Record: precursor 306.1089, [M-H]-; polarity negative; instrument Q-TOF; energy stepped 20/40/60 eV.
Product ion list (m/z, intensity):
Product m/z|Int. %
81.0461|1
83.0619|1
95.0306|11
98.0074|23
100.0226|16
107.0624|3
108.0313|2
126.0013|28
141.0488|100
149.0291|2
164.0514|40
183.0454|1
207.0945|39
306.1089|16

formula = C15H18FN3OS
name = 1-[(1R)-1-(4-fluorophenyl)ethyl]-3-[1-(2-methyl-1,3-thiazol-5-yl)ethyl]urea
smiles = Cc1ncc(C(C)NC(=O)NC(C)c2ccc(F)cc2)s1
